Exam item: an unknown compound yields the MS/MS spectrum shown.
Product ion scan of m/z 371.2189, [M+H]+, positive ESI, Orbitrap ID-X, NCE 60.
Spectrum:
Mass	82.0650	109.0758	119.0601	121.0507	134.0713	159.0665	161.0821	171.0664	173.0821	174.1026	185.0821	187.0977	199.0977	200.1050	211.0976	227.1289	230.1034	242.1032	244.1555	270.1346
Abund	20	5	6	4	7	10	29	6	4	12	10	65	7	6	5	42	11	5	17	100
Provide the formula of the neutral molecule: C19H26N6O2. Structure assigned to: 4-{6-cyclopropyl-[1,2,4]triazolo[4,3-b]pyridazin-3-yl}-N-(oxan-4-yl)piperidine-1-carboxamide. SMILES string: O=C(NC1CCOCC1)N1CCC(c2nnc3ccc(C4CC4)nn23)CC1.
